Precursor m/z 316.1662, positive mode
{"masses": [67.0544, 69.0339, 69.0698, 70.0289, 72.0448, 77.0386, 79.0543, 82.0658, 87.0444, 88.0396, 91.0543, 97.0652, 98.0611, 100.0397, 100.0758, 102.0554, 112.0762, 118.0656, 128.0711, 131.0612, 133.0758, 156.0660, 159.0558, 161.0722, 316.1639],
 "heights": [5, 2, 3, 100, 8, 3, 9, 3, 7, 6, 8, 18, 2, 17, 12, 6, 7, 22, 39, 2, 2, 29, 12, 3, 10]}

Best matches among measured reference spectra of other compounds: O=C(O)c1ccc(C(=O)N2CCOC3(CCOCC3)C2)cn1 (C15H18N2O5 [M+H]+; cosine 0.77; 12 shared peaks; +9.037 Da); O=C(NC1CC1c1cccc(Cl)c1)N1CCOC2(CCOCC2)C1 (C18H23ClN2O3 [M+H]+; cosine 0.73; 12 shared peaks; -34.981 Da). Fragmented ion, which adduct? [M+H]+. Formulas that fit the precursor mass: C14H22FN3O4 (-1.6 ppm), C17H21N3O3 (+2.0 ppm), C14H25ClF3NO (+4.0 ppm), C10H26N3O6P (+9.5 ppm); 34 CHNOPSFCl formulas within 10 ppm. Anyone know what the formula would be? C17H21N3O3. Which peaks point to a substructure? 77.0386 = phenyl. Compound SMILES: Cc1ccc(-c2noc(N3CCOC4(CCOCC4)C3)n2)cc1. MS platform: Bruker timsTOF Pro 2. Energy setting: 40 eV. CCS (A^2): 178.4.
